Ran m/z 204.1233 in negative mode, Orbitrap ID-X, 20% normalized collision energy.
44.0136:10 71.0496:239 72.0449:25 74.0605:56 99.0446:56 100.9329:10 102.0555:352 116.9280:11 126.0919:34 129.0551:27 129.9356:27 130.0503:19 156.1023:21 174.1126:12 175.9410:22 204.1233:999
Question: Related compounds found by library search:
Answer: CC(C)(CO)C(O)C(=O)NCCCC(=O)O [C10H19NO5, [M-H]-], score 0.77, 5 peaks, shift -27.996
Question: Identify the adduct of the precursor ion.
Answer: [M-H]-
Question: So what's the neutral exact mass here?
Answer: 205.1314
Question: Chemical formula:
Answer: C9H19NO4
Question: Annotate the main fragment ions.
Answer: 126.0919 C7H12NO-; 102.0555 C4H8NO2-; 99.0446 C5H7O2-; 74.0605 C3H8NO-; 71.0496 C4H7O-
Question: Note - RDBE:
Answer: 1
Question: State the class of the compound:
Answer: Fatty Acyls / Fatty amides
Question: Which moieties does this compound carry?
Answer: amide; alcohol
Question: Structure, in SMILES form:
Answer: CC(C)(CO)C(O)C(=O)NCCCO
